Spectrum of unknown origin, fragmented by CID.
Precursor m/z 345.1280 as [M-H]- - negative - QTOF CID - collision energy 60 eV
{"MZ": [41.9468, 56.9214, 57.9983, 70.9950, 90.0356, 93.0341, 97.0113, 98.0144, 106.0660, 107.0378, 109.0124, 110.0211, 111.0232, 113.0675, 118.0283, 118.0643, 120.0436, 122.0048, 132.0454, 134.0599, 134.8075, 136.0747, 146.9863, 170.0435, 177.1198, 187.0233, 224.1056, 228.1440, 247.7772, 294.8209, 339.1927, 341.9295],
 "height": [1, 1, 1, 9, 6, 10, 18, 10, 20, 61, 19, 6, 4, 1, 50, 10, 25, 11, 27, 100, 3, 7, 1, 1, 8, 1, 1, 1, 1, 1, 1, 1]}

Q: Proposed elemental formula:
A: C18H22N2O3S
Q: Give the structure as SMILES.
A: OC(=O)c1cc(CN2CCN(c3ccccc3OC)CC2)c(C)s1
